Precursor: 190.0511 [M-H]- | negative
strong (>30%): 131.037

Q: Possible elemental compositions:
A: C10H9NO3 (+0.7 ppm), C8H11F2NS (+1.8 ppm)
Q: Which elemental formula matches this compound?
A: C10H9NO3
Q: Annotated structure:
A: c12cc(OC)ccc1cc(C(=O)O)[nH]2
Q: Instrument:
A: Orbitrap ID-X
Q: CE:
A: 60% (normalized)
